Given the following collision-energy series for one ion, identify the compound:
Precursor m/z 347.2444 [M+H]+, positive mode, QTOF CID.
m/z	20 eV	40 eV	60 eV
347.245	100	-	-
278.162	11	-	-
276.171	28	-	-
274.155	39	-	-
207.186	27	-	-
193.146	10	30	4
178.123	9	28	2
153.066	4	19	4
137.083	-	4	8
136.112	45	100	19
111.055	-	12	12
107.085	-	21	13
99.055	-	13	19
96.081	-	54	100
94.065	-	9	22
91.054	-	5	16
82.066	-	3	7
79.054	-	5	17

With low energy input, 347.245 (C19H31N4O2+) is the prominent product ion; with high energy input, 96.081 (C6H10N+) is.
{"formula": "C19H30N4O2", "smiles": "N1(CCC(=O)Nc2cc(C)on2)CCC2(CC1)CC2CN(C)C1CC1", "name": "3-(1-{[cyclopropyl(methyl)amino]methyl}-6-azaspiro[2.5]octan-6-yl)-N-(5-methyl-1,2-oxazol-3-yl)propanamide"}
